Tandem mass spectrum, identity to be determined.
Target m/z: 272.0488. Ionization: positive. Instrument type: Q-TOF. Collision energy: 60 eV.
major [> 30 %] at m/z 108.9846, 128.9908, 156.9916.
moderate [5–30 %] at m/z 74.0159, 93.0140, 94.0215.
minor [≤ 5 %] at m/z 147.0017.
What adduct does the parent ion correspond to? [M+H]+. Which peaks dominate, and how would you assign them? 128.9908 C6H3ClF+, 94.0215 C6H3F+, 93.0140 C6H2F+. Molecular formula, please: C12H11ClFNO3. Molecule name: 1-(2-chloro-3-fluorobenzoyl)pyrrolidine-3-carboxylic acid. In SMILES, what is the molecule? O=C(O)C1CCN(C(=O)c2cccc(F)c2Cl)C1.
